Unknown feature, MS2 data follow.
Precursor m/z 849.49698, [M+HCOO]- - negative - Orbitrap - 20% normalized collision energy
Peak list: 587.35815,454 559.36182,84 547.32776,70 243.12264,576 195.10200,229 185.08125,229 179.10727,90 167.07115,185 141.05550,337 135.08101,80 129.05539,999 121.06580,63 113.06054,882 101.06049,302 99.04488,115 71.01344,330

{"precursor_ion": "C46H73O14-", "fragments": "587.35815 C34H51O8-, 129.05539 C6H9O3-, 113.06054 C6H9O2-", "formula": "C45H72O12", "np_class": "Polyketides / Macrolides / Oligomycins", "name": "Oligomycin B", "smiles": "C1(C)C(=O)C(C)C(O)C(C)C(=O)C(C)(O)C(O)C(C)CC=CC=CC(CC)CCC2OC3(OC(CC(C)O)C(C)CC3=O)C(C)C(OC(=O)C=CC(C)C1O)C2C"}
